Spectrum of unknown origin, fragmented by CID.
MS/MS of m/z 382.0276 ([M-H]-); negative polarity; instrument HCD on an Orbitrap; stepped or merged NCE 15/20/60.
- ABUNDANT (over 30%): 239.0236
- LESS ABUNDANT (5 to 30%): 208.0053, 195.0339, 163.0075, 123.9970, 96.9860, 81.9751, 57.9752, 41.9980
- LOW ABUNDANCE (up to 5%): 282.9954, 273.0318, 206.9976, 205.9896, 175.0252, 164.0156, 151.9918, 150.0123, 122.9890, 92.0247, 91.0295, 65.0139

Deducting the [M-H]- adduct from the precursor gives 382.0276 + 1.0073 = 383.0349 Da.
Candidate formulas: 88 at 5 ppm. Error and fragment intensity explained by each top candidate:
C10H11F2N5O7S +0.4 ppm, 100%
C15H10N7O2PS -1.4 ppm, 100%
C13H13N5O5S2 -2.4 ppm, 100%
Candidate C13H13N5O5S2 preferred (-2.4 ppm, RDBE 10); candidates such as C10H11F2N5O7S achieve the same coverage only with more heteroatom kinds.
Given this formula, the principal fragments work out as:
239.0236 C8H7N4O3S-, loss of C5H5NO2S
150.0123 C6H4N3S-, loss of C7H8N2O5S
123.9970 C4H2N3S-, loss of C9H10N2O5S
96.9860 C3HN2S-, loss of C10H11N3O5S
81.9751 C3NS-, loss of C10H12N4O5S
57.9752 CNS-, loss of C12H12N4O5S
41.9980 CNO-, loss of C12H12N4O4S2; cyanate
Which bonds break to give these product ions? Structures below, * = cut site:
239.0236 *C(=O)C(*)NC(=O)C(=NOC)c1csc(N)n1
123.9970 *N=C(*)c1csc(N)n1
96.9860 *c1csc(N)n1
81.9751 *c1csc(*)n1
The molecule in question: ceftizoxime (C13H13N5O5S2), SMILES CON=C(C(=O)NC1C(=O)N2C(C(=O)O)=CCSC12)c1csc(N)n1.
What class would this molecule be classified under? Organoheterocyclic compounds > Lactams > Beta lactams
